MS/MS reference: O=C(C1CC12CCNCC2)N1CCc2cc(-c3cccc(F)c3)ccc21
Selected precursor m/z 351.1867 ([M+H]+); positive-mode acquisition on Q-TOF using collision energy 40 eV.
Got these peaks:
Medium (5-30%): 110.0975, 322.1610 | Tall (above 30% of base peak): 81.0712, 109.0657, 138.0922, 212.0876, 214.1035, 240.0829
Collision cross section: 193.8
